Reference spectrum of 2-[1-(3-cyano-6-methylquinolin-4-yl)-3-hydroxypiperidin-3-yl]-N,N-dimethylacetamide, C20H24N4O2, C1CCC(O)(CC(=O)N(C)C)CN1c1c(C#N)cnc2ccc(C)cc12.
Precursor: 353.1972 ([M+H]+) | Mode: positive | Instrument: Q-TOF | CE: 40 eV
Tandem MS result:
+++ (>30%): 152.107,290.129,266.129. ++ (5-30%): 196.088,72.044,262.134,124.112,335.187,181.063. + (<5%): 184.088,247.112,169.076,317.176,107.049,138.092,238.134.
CCS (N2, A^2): 185.2
